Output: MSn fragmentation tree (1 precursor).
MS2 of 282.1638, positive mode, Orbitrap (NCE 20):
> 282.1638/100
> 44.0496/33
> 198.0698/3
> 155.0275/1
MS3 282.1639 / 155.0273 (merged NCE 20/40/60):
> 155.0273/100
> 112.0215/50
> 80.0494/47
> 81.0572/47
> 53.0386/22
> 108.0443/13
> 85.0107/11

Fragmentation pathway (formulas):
C14H24N3OS+, minus C8H17N gives C6H7N2OS+
ADDUCT	[M+H]+
FORMULA	C14H23N3OS
SMILES	CCCCCCOc1nsnc1C1=CCCN(C)C1
NAME	Xanomeline
